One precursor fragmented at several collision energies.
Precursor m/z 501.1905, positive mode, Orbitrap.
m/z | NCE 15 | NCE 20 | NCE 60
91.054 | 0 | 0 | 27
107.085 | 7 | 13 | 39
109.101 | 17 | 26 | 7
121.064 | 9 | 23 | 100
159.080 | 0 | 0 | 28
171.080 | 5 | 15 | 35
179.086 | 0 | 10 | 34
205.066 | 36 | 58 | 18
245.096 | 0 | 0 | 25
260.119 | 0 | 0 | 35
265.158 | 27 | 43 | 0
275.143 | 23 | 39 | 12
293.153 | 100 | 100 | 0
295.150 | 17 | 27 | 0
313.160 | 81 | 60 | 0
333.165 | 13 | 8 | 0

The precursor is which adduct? [M+H]+
Give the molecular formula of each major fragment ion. 313.160 C20H22FO2+; 205.066 C12H10FO2+; 179.086 C11H12FO+; 171.080 C12H11O+; 159.080 C11H11O+; 121.064 C8H9O+; 109.101 C8H13+; 107.085 C8H11+
Which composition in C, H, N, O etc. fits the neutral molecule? C25H31F3O5S
Title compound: Fluticasone propionate
Enter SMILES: CCC(=O)OC1(C(=O)SCF)C(C)CC2C3CC(F)C4=CC(=O)C=CC4(C)C3(F)C(O)CC21C
